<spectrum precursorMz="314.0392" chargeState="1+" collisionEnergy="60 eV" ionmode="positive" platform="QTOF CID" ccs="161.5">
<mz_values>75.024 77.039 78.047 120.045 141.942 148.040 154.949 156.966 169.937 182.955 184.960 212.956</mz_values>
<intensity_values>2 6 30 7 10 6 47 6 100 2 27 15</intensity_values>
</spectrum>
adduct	[M+H]+
formula	C13H16BrNO3
fragments	212.956 C8H6BrO2+; 184.960 C7H6BrO+; 169.937 C6H3BrO+; 154.949 C6H4Br+; 78.047 C6H6+
diagnostic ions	77.039 = phenyl
groups	amide, methoxy, benzene ring, aryl bromide
smiles	CCOC1CN(C(=O)c2cc(OC)ccc2Br)C1
